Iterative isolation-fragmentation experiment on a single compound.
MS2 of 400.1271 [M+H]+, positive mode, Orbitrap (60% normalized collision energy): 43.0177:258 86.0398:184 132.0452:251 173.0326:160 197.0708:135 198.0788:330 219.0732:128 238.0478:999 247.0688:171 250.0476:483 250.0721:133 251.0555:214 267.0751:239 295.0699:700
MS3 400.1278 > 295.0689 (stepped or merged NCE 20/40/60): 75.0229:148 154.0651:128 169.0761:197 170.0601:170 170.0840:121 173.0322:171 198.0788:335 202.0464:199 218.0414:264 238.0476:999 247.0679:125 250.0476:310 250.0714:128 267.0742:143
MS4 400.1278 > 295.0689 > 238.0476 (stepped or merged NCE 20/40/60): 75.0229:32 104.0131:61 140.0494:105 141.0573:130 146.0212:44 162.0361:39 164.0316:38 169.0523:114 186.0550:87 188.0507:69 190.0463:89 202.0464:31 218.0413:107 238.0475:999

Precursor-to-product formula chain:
C18H18F4N3O3+ -(C4H8FNO)-> C14H10F3N2O2+ -(C2H3NO)-> C12H7F3NO+
1. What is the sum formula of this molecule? C18H17F4N3O3
2. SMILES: NCc1cc(Oc2cccc(C(=O)N3CC(O)C(F)C3)c2)nc(C(F)(F)F)c1
